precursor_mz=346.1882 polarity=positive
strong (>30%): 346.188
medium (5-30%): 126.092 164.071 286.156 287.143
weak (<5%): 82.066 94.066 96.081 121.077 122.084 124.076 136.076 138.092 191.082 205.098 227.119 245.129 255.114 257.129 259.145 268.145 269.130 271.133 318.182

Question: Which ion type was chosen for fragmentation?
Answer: [M+H]+
Question: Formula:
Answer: C17H23N5O3
Question: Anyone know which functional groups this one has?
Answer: amide, methoxy, pyridine, pyrrolidine
Question: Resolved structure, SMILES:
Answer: COC1CN(C(=O)c2cc(O)nc(C(C)C)c2)CC1c1cn(C)nn1
Question: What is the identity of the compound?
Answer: 4-[(3S,4S)-3-methoxy-4-(1-methyl-1H-1,2,3-triazol-4-yl)pyrrolidine-1-carbonyl]-6-(propan-2-yl)pyridin-2-ol
Question: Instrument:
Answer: Bruker timsTOF Pro 2
Question: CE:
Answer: 20 eV
Question: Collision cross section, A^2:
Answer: 187.7
